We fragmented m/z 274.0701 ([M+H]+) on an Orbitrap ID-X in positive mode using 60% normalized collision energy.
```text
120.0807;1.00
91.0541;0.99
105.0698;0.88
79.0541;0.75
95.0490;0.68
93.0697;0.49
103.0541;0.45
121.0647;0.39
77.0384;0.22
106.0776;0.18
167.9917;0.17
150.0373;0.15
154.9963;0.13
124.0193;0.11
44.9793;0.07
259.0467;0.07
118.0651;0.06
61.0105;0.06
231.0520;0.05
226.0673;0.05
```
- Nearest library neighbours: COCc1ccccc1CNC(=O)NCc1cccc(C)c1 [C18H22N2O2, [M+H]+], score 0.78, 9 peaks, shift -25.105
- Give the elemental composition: C15H12FNOS
- Assign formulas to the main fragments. 105.0698 C8H9+; 103.0541 C8H7+; 93.0697 C7H9+; 91.0541 C7H7+; 77.0384 C6H5+
- Which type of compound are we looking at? Organoheterocyclic compounds / Benzothiazoles
- Assigned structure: Cc1ccc(C)c(-n2sc3cc(F)ccc3c2=O)c1
